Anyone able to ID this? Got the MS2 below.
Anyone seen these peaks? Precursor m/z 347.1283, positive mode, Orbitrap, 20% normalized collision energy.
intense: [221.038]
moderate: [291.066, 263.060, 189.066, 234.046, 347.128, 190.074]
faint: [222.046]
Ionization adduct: [M+H]+. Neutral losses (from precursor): C4H8 (butene) to 291.066. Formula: C15H18N6O2S. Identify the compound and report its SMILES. COC(=O)c1cccn2cc(CSc3nnnn3C(C)(C)C)nc12. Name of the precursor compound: methyl 2-{[(1-tert-butyl-1H-1,2,3,4-tetrazol-5-yl)sulfanyl]methyl}imidazo[1,2-a]pyridine-8-carboxylate.
